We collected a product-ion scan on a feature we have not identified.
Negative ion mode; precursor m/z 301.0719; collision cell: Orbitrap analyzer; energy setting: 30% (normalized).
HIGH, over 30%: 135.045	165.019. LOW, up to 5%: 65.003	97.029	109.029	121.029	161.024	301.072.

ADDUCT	[M-H]-
FRAGMENTS	165.019 C8H5O4-; 135.045 C8H7O2-; 109.029 C6H5O2-
FORMULA	C16H14O6
RDBE	10
CLASS	Phenylpropanoids and polyketides > Flavonoids > O-methylated flavonoids
NP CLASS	Shikimates and Phenylpropanoids > Flavonoids
SMILES	COc1cc(O)c2c(c1)OC(c1cc(O)cc(O)c1)CC2=O
NAME	Blumeatin
REPORTED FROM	Vitex agnus-castus, Dodonaea viscosa
